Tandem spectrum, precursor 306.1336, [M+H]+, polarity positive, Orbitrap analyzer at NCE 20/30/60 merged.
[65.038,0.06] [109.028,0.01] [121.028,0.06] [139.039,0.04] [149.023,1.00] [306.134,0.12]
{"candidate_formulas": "C16H19NO5 (0.0 ppm), C14H21F2NO2S (+0.7 ppm), C11H20ClN5O3 (+2.8 ppm), C9H22ClF2N5S (+3.5 ppm), C13H20FNO6 (-3.7 ppm); 16 CHNOPSFCl formulas within 5 ppm", "formula": "C16H19NO5", "rdbe": "8", "groups": "ester; amide; benzene ring; piperidine", "smiles": "CCOC(=O)C1CCN(C(=O)c2ccc3c(c2)OCO3)CC1"}
